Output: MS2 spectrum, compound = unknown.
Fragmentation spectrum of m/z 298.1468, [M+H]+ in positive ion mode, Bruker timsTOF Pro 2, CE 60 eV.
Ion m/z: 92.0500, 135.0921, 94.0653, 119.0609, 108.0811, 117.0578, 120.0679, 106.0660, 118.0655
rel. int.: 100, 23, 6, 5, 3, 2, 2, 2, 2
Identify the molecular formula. C16H16FN5. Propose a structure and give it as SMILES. c12cccc(F)c1ncnc2NCc1cccnc1N(C)C.
